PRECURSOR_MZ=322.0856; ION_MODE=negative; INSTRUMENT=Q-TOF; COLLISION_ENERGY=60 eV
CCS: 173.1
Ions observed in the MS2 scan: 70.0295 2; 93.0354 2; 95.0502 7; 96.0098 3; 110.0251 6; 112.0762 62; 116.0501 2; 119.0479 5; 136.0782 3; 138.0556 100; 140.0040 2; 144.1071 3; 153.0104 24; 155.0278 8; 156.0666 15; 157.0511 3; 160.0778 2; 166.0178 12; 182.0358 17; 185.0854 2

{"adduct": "[M-H]-", "neutral_mass": "323.0924", "fragments": "156.0666 C7H10NO3-, 155.0278 C8H8ClO-, 153.0104 C8H6ClO-, 138.0556 C7H8NO2-, 112.0762 C6H10NO-", "formula": "C16H18ClNO4", "rdbe": "8", "smiles": "O=C(O)C1CCC(C(=O)NCc2cc(Cl)cc3c2OCC3)C1"}
